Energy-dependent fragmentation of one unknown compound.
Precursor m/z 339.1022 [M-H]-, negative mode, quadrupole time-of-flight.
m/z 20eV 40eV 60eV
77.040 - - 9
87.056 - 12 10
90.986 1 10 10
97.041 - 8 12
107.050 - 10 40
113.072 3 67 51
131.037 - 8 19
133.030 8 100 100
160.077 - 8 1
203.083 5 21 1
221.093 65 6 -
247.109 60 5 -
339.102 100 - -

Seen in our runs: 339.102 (C15H19N2O5S-) tops the low-energy scan, 133.030 (C8H5O2-) tops the high-energy scan.
Question: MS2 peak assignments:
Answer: 247.109 C13H15N2O3-; 221.093 C11H13N2O3-; 203.083 C11H11N2O2-; 133.030 C8H5O2-; 113.072 C5H9N2O-; 107.050 C7H7O-; 97.041 C4H5N2O-; 90.986 C2H3O2S-
Question: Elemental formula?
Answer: C15H20N2O5S
Question: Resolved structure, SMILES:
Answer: CC(NC(=O)Cc1ccccc1O)C(=O)N1CCS(=O)(=O)CC1
